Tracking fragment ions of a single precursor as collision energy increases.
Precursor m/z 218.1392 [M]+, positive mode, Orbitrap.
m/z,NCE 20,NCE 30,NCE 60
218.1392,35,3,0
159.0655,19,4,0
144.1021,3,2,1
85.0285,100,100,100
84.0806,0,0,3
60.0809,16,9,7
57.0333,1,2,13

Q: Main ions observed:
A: 159.0655 C7H11O4+, 85.0285 C4H5O2+, 60.0809 C3H10N+, 57.0333 C3H5O+
Q: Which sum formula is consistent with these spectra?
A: C10H20NO4+
Q: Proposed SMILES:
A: CCC(=O)OC(CC(=O)O)C[N+](C)(C)C
Q: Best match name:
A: Propionyl-L-Carnitine
